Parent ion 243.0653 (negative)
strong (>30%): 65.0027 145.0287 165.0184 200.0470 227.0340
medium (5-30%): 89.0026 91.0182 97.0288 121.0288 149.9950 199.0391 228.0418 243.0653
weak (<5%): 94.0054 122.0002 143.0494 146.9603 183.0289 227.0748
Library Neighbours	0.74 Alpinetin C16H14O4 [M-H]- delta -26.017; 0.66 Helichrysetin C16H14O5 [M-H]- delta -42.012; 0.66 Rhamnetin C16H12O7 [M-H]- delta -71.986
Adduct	[M-H]-
Formula	C14H12O4
Class	Benzenoids > Benzene and substituted derivatives
Np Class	Polyketides > Phloroglucinols > Acyl phloroglucinols
Smiles	c1(C(=O)c2c(O)cc(OC)cc2O)ccccc1
Name	Cotoin
Reported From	Garcinia virgata
Instrument	Orbitrap ID-X
Collision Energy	NCE 45%
